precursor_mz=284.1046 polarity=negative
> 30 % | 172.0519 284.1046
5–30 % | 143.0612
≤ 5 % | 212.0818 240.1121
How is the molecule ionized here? [M-H]-
Provide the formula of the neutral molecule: C15H15N3O3
Report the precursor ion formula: C15H14N3O3-
Hydrogen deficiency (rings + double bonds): 10
Present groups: carboxylic acid, amide, pyridine
Q: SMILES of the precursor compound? c1cnc2nc(C(=O)NC3(CC(=O)O)CCC3)ccc2c1
MS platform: Bruker timsTOF Pro 2
CE: 20 eV
CCS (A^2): 172.9
